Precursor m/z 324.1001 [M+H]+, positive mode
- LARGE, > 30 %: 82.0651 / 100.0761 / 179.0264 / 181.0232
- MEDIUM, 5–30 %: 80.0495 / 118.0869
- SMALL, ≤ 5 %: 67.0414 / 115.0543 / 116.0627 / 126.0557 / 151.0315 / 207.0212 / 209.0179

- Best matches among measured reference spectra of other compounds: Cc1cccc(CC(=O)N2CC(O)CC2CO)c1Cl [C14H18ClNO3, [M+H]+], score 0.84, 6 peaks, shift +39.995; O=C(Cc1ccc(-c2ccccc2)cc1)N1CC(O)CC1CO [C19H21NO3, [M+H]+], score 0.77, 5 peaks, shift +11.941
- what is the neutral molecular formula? C16H18ClNO4
- Assign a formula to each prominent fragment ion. 179.0264 C10H8ClO+, 100.0761 C5H10NO+, 82.0651 C5H8N+
- Functional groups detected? amide; alcohol; benzene ring; piperidine; furan; aryl chloride
- Assigned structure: Cc1c(Cl)ccc2c(CC(=O)N3CC(O)CC(O)C3)coc12
- Instrument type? Bruker timsTOF Pro 2
- CE: 40 eV
- Collision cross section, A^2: 175.1
